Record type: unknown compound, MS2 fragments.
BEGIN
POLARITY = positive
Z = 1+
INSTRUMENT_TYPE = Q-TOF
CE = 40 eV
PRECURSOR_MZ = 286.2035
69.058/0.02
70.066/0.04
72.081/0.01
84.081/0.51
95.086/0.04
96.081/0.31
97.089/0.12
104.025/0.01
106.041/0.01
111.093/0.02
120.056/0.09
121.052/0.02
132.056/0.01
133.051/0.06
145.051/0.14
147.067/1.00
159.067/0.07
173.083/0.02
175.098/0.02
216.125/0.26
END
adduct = [M+H]+
neutral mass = 285.1953
diagnostic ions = 70.066 = pyrrolinium (proline/pyrrolidine immonium)
formula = C16H23N5
rdbe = 8
groups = tertiary amine; aniline nitrogen; nitrile; pyrrolidine
smiles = CC(C)C1CC(N2CCCC2)CN1c1cnc(C#N)cn1
